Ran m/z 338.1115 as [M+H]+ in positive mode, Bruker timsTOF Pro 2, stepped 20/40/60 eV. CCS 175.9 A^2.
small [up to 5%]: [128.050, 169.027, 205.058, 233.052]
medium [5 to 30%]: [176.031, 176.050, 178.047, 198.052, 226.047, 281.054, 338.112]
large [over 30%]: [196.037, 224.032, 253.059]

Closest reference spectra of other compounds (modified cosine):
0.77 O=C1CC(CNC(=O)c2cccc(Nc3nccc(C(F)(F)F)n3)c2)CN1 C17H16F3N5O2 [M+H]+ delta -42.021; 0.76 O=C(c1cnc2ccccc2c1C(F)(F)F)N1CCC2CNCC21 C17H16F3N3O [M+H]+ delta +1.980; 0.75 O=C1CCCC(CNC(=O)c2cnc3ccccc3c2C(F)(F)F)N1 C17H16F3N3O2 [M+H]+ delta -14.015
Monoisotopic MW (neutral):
337.1038
Which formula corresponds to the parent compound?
C16H14F3N3O2
Which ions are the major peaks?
281.054 C13H8F3N2O2+; 253.059 C12H8F3N2O+; 226.047 C11H7F3NO+; 224.032 C11H5F3NO+; 205.058 C11H7F2N2+; 198.052 C10H7F3N+; 196.037 C10H5F3N+
Structural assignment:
O=C(CNC(=O)c1cnc2ccccc2c1C(F)(F)F)NC1CC1
